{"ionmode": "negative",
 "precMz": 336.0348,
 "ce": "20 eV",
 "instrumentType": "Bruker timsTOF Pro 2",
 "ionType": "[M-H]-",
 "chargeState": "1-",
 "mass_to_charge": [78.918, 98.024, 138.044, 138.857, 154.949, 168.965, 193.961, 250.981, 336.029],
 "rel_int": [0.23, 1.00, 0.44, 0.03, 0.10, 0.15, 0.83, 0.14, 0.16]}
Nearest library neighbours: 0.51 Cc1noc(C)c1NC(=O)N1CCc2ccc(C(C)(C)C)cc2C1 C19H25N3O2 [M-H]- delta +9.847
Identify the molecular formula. C14H16BrN3O2
Note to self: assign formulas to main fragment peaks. 193.961 C8H5BrN-; 168.965 C7H6Br-; 154.949 C6H4Br-; 138.044 C6H6N2O2-; 78.918 Br-
How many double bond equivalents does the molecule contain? 8
Proposed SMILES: Cc1noc(C)c1NC(=O)N(C)Cc1ccc(Br)cc1
